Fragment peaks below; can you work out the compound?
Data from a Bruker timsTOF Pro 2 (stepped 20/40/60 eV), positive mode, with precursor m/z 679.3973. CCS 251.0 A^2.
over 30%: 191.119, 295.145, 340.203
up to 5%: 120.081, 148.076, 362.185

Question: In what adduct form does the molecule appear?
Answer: [2M+H]+
Question: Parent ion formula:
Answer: C40H51N6O4+
Question: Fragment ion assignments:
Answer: 340.203 C20H26N3O2+, 295.145 C18H19N2O2+, 191.119 C11H15N2O+, 148.076 C9H10NO+
Question: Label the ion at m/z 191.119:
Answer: C11H15N2O+
Question: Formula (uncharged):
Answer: C20H25N3O2
Question: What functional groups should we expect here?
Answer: amide, aniline nitrogen, benzene ring
Question: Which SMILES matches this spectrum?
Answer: CCc1ccccc1NC(=O)CNc1cc(C(=O)N(C)C)ccc1C
